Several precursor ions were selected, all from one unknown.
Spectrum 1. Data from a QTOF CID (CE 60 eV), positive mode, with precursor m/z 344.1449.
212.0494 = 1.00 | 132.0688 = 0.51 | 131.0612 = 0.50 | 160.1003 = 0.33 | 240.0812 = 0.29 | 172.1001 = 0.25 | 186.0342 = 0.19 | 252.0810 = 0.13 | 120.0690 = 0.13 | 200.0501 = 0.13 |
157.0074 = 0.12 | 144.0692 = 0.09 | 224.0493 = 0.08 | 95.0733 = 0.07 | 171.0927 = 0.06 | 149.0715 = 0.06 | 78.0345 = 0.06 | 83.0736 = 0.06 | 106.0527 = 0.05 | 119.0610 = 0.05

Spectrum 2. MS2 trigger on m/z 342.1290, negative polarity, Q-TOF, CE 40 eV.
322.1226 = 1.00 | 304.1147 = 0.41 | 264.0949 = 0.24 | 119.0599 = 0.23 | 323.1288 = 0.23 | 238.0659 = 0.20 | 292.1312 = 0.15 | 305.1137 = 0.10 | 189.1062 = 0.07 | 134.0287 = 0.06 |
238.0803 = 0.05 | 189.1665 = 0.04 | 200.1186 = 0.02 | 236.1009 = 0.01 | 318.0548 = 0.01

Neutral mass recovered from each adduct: 343.1376 from 344.1449 as [M+H]+; 343.1363 from 342.1290 as [M-H]-.
Question: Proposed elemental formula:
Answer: C15H22FN3O3S
Question: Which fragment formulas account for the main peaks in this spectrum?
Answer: from the [M+H]+ precursor, 224.0493 C9H10N3O2S+; 106.0527 C6H6N2+; 95.0733 C6H9N+; 83.0736 C5H9N+
Question: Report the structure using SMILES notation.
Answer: C1N(c2ccc(S(=O)(=O)NCC3CC3)cn2)CCCC1(F)CO
